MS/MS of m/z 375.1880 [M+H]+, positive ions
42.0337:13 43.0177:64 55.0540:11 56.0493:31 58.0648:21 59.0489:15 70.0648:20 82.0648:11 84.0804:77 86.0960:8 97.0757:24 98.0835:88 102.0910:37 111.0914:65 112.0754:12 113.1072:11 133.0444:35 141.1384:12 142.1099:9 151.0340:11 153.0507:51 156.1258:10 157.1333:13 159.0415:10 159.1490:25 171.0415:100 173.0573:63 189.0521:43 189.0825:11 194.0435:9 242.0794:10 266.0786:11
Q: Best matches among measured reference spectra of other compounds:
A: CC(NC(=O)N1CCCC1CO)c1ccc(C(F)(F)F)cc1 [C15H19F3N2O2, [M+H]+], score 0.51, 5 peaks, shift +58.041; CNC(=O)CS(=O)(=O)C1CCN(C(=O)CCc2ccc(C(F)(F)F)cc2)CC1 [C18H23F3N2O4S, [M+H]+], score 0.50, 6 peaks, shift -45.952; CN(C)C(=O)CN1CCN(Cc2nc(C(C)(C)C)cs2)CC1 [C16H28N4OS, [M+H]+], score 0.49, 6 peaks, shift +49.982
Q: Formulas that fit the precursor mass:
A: C14H32FN2O4PS (+0.7 ppm), C16H30N4O2S2 (-0.8 ppm), C13H28F2N4O4S (+2.1 ppm), C18H25F3N2O3 (-2.7 ppm), C16H33ClFO4P (+4.9 ppm); 37 CHNOPSFCl formulas within 5 ppm
Q: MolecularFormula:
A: C18H25F3N2O3
Q: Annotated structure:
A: CC(O)CN1CCN(C(=O)C(C)(O)c2ccccc2C(F)(F)F)CC1C
Q: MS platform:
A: Orbitrap ID-X
Q: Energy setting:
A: 60% (normalized)
